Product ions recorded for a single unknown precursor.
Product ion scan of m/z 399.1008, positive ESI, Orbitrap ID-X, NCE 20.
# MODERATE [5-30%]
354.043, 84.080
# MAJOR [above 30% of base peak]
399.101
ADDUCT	[M+H]+
FRAGMENTS	354.043 C13H15F3NO3S2+; 84.080 C5H10N+
FORMULA	C15H21F3N2O3S2
GROUPS	tertiary amine; sulfonamide; thioether; benzene ring; trifluoromethyl
SMILES	CN(C)CC1CSCCCN1S(=O)(=O)c1ccc(OC(F)(F)F)cc1
